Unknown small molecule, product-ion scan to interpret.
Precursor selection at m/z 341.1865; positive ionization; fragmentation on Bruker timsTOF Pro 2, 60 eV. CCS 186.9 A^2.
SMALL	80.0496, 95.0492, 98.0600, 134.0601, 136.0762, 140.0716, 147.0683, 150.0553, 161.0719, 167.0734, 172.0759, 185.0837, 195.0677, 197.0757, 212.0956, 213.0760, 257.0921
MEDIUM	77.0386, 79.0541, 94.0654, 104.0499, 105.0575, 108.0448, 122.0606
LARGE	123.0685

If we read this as [M+H]+, the neutral should be 341.1865 - 1.0073 = 340.1792 Da.
A 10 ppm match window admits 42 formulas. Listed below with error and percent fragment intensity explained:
C20H24N2O3 +1.6 ppm, 98%
C14H25N6O2P +4.6 ppm, 96%
C13H21FN8O2 +6.1 ppm, 97%
C16H20N8O +9.5 ppm, 98%
Fragment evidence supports C20H24N2O3 and C16H20N8O equally; accepted formula C20H24N2O3 at +1.6 ppm with RDBE 10.
Here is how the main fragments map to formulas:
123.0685 C7H9NO+, loss of C13H16NO2
122.0606 C7H8NO+, loss of C13H17NO2
108.0448 C6H6NO+, loss of C14H19NO2
105.0575 C7H7N+, loss of C13H18NO3
77.0386 C6H5+, loss of C14H20N2O3; phenyl
Substructure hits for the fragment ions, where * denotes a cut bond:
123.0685 *c1cc(CC)[nH]c(=O)c1
122.0606 *c1cc(CC)[nH]c(=O)c1
108.0448 *Cc1cc(*)cc(=O)[nH]1
77.0386 *c1ccc(*)cc1
Everything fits N-(1-cyclopropylethyl)-6-ethyl-N-(4-methoxyphenyl)-2-oxo-1,2-dihydropyridine-4-carboxamide, C20H24N2O3, SMILES C(C)(C1CC1)N(C(=O)c1cc(CC)[nH]c(=O)c1)c1ccc(OC)cc1.
